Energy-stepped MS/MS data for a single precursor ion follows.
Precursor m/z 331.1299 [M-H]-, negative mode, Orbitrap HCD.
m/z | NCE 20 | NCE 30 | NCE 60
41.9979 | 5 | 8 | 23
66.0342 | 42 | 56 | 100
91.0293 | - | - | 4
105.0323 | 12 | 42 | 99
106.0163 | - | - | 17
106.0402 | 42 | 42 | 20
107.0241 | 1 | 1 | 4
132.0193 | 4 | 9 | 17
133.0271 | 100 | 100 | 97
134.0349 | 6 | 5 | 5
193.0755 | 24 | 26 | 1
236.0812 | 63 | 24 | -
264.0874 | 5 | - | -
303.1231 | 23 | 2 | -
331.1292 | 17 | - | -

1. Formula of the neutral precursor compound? C18H16N6O
2. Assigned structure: n1(C(Cc2ccccc2)C(=O)Nc2cccn3nnnc23)cccc1
